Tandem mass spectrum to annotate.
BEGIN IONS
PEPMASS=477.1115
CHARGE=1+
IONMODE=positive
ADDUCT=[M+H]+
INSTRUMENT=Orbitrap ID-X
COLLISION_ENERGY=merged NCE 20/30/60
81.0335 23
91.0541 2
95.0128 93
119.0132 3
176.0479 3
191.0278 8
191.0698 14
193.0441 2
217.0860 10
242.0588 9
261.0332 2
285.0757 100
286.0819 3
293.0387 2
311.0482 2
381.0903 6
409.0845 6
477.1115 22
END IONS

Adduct [M+H]+ -> M = 477.1115 - 1.0073 = 476.1042 Da
223 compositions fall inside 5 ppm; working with C25H20N2O6S (0.0 ppm; RDBE 17).
Annotated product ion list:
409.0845 C21H17N2O5S+, loss of C4H4O
381.0903 C20H17N2O4S+, loss of C5H4O2
285.0757 C16H13O5+, loss of C9H8N2OS
191.0698 C11H11O3+, loss of C14H10N2O3S
191.0278 C9H7N2OS+, loss of C16H14O5
95.0128 C5H3O2+, loss of C20H18N2O4S
Which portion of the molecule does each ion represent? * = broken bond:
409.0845 *C(=O)C1=C(O)C(=O)N(c2nc3ccc(C)cc3s2)C1c1cc(OC)ccc1OC
381.0903 *C1=C(O)C(=O)N(c2nc3ccc(C)cc3s2)C1c1cc(OC)ccc1OC
285.0757 *C(O)=C(C(=O)c1ccco1)C(*)c1cc(OC)ccc1OC
191.0278 *C(=O)N(*)c1nc2ccc(C)cc2s1
Match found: C25H20N2O6S / COc1ccc(OC)c(C2C(C(=O)c3ccco3)=C(O)C(=O)N2c2nc3ccc(C)cc3s2)c1
